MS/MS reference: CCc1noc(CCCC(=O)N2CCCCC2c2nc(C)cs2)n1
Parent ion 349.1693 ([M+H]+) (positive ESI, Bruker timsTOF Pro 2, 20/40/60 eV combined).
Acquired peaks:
Intense, > 30 % at m/z 84.0815 [C5H10N+],167.0817 [C8H11N2O2+],349.1701 [C17H25N4O2S+].
Moderate, 5–30 % at m/z 71.0611 [C3H7N2+],100.0222 [C4H6NS+],111.0560 [C5H7N2O+],139.0503 [C6H7N2O2+],139.0871 [C7H11N2O+],166.0690 [C9H12NS+],183.0956 [C9H15N2S+].
Faint, ≤ 5 % at m/z 96.0453 [C5H6NO+],112.0223 [C5H6NS+],114.0376 [C5H8NS+],137.0298 [C7H7NS+],138.0373 [C7H8NS+].
Collision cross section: 175.3
